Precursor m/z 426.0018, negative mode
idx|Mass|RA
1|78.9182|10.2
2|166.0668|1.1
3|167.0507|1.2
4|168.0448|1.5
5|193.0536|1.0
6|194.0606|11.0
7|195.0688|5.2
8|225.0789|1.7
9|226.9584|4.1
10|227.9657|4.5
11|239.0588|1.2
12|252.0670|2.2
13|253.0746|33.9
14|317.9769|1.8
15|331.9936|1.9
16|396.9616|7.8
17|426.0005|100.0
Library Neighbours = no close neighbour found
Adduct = [M-H]-
Formula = C17H18BrNO5S
Precursor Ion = C17H17BrNO5S-
Fragments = 396.9616 C15H12BrNO5S-, 227.9657 C8H7BrNO2-, 78.9182 Br-
Diagnostic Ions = 78.9182 = bromide
Smiles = Brc1cc(C(=O)OC)ccc1NS(=O)(=O)c1ccc(OCC)cc1C
Instrument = Bruker timsTOF Pro 2
Collision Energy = stepped 20/40/60 eV
Ccs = 192.9
